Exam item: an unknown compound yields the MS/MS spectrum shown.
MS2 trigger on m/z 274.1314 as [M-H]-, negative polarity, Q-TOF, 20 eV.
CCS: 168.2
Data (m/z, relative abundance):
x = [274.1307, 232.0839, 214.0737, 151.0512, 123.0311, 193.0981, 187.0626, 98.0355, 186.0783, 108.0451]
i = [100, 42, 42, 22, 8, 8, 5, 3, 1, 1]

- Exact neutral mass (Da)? 275.1382
- Peak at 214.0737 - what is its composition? C10H8N5O-
- What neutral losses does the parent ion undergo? C3H6 (propene) to 232.0839
- Which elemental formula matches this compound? C13H17N5O2
- What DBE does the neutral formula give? 8
- Groups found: amide, pyridine
- What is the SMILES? CCCOc1nc(C)ccc1C(=O)NCc1nnc[nH]1
